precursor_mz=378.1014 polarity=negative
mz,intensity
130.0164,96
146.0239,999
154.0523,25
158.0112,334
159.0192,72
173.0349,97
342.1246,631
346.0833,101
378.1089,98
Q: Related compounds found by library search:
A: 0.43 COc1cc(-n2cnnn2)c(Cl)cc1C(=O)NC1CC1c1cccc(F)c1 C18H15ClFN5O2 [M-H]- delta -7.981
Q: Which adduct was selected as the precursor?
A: [M+Cl]-
Q: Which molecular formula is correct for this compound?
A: C21H17N3O2
Q: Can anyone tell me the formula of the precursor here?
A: C21H17ClN3O2-
Q: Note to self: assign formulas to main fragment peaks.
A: 342.1246 C21H16N3O2-
Q: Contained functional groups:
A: imide, nitrile, benzene ring, indole
Q: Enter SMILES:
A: N#Cc1ccc2[nH]cc(CCCCN3C(=O)c4ccccc4C3=O)c2c1
Q: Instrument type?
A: Orbitrap ID-X
Q: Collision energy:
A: NCE 15/20/60 merged
